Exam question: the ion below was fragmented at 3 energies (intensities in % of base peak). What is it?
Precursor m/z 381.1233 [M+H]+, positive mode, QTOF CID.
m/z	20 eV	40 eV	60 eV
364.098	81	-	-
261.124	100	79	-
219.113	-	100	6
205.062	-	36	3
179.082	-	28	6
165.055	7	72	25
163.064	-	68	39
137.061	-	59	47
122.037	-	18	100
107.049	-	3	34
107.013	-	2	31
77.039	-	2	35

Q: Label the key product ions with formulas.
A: 364.098 C16H18N3O5S+, 205.062 C10H9N2O3+, 179.082 C9H11N2O2+, 137.061 C8H9O2+, 107.049 C7H7O+, 107.013 C6H3O2+, 77.039 C6H5+
Q: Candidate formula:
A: C16H20N4O5S
Q: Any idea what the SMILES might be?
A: COc1cc(OC)cc(-c2nnc(SC(C(=O)NC(N)=O)C(C)C)o2)c1
Q: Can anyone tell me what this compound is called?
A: (2-{[5-(3,5-dimethoxyphenyl)-1,3,4-oxadiazol-2-yl]sulfanyl}-3-methylbutanoyl)urea
